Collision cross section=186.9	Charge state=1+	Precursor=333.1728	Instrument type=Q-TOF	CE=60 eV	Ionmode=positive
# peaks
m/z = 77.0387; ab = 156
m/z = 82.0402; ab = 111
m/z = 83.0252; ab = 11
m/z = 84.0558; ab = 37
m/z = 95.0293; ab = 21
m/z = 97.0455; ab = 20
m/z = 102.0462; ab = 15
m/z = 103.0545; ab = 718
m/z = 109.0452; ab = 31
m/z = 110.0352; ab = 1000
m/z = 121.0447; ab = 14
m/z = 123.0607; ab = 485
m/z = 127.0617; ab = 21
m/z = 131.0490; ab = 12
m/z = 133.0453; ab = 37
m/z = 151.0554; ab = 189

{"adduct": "[M+H]+", "formula": "C17H21FN4O2", "smiles": "CC(C)(C)n1cc(NC(=O)NC2CCOc3ccc(F)cc32)cn1"}
